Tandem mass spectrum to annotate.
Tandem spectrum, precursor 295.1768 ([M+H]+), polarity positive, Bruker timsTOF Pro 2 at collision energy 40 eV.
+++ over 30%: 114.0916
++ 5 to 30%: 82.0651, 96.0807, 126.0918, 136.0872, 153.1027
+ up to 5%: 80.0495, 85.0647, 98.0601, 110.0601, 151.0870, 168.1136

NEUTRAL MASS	294.1692
PRECURSOR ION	C14H23N4O3+
FRAGMENTS	153.1027 C8H13N2O+; 136.0872 C7H10N3+; 126.0918 C7H12NO+; 114.0916 C6H12NO+; 110.0601 C6H8NO+; 98.0601 C5H8NO+; 96.0807 C6H10N+; 82.0651 C5H8N+
FORMULA	C14H22N4O3
RDBE	6
GROUPS	amide, methoxy, tertiary amine, pyrrolidine
NAME	1-[(5-cyclopropyl-1,2,4-oxadiazol-3-yl)methyl]-2-(methoxymethyl)-N-methylpyrrolidine-2-carboxamide
SMILES	CNC(=O)C1(COC)CCCN1Cc1noc(C2CC2)n1
